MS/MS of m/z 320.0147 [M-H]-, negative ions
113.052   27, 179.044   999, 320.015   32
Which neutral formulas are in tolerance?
C16H5ClFN5 (+0.7 ppm), C11H10F3N3OS2 (+0.7 ppm), C13H5F6NO2 (-1.5 ppm); 87 CHNOPSFCl formulas within 10 ppm
Write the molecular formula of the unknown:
C11H10F3N3OS2
Calculate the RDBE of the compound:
7
Record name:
3,3,3-trifluoro-2,2-dimethyl-N-[3-(thiophen-3-yl)-1,2,4-thiadiazol-5-yl]propanamide
SMILES:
CC(C)(C(=O)Nc1nc(-c2ccsc2)ns1)C(F)(F)F
Which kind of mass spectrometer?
Bruker timsTOF Pro 2
Which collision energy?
40 eV
CCS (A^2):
167.6
